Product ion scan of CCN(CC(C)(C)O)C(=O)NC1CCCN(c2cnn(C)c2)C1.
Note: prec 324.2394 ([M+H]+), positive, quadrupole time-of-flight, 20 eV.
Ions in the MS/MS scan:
Big peaks [30-100%]: 118.1230 [C6H16NO+], 207.1245 [C10H15N4O+], 324.2401 [C16H30N5O2+]
Mid-size peaks [5-30%]: 100.1123 [C6H14N+], 160.0871 [C9H10N3+], 164.1188 [C9H14N3+], 194.0928, 306.2292 [C16H28N5O+]
Small peaks [0-5%]: 176.0819 [C9H10N3O+]
Collision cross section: 180.6
